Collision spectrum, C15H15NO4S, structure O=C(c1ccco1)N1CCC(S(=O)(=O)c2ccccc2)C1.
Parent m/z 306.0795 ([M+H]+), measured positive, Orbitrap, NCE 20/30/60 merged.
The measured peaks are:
95.0124  100 = C5H3O2+
95.0487  3
141.0003  9 = C6H5O2S+
164.0704  6 = C9H10NO2+
256.0636  11
306.0795  46 = C15H16NO4S+
